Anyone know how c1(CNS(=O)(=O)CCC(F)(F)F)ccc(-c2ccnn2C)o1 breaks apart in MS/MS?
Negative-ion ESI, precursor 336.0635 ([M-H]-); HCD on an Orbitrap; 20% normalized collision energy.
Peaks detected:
strong (>30%): 240.044 [C9H10N3O3S-]
medium (5-30%): 63.962 [O2S-] 64.970 [HO2S-] 82.960
weak (<5%): 336.063 [C12H13F3N3O3S-]
